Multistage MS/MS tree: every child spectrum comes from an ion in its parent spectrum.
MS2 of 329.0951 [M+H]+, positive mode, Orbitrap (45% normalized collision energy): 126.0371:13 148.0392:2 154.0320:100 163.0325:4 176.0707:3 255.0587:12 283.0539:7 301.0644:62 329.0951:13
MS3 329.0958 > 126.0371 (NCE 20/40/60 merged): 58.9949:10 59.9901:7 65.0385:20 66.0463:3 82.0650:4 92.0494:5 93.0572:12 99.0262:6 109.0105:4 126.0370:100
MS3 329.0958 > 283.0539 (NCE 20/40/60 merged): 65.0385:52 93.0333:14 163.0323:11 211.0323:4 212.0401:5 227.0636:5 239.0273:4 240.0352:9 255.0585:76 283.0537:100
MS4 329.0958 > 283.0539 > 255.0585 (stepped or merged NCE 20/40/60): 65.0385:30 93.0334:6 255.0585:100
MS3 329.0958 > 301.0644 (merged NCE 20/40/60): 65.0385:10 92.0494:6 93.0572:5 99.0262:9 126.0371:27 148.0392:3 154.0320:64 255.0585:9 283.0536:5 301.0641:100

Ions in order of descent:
C17H17N2O3S+ -(C2H6O)-> C15H11N2O2S+ -(CO)-> C14H11N2OS+
C17H17N2O3S+ -(C2H4)-> C15H13N2O3S+
What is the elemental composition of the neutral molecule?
C17H16N2O3S
Compound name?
ethyl 3-[(5,6-dimethylthieno[2,3-d]pyrimidin-4-yl)oxy]benzoate
Proposed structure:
CCOC(=O)c1cccc(Oc2ncnc3sc(C)c(C)c23)c1
